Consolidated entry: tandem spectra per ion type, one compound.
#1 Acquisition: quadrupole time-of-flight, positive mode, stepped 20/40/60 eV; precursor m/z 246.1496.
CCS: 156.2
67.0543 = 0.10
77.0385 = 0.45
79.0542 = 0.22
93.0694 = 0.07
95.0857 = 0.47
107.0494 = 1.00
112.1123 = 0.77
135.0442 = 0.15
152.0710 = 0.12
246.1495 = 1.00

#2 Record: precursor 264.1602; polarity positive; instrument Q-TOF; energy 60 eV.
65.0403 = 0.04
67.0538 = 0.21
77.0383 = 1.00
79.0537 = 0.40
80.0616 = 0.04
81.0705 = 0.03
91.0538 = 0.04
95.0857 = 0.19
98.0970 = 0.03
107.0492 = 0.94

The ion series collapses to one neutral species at 263.1529 from 246.1496 as [M+H-H2O]+; 263.1529 from 264.1602 as [M+H]+.
formula	C15H21NO3
fragments	from the [M+H]+ precursor, 107.0492 C7H7O+; 95.0857 C7H11+; 79.0537 C6H7+; 77.0383 C6H5+; 67.0538 C5H7+
smiles	O=C(Cc1ccccc1O)NCC1CCCCC1O
name	N-[(2-hydroxycyclohexyl)methyl]-2-(2-hydroxyphenyl)acetamide
